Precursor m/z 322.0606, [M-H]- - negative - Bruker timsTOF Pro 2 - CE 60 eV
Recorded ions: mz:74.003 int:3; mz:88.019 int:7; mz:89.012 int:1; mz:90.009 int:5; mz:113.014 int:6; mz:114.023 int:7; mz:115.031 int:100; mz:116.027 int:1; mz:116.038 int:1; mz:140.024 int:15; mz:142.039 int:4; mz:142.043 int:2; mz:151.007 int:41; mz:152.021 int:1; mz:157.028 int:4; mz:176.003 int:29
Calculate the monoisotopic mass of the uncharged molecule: 323.0673
Key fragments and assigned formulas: 176.003 C8H3ClN3-; 151.007 C7H4ClN2-; 115.031 C7H3N2-; 114.023 C7H2N2-; 113.014 C7HN2-; 88.019 C6H2N-
Which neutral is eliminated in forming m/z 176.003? C6H10O4
Chemical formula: C14H14ClN3O4
Identified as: rac-(2R,6R)-4-{4-chloropyrazolo[1,5-a]pyridine-3-carbonyl}-6-methylmorpholine-2-carboxylic acid
Structure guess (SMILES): CC1CN(C(=O)c2cnn3cccc(Cl)c23)CC(C(=O)O)O1
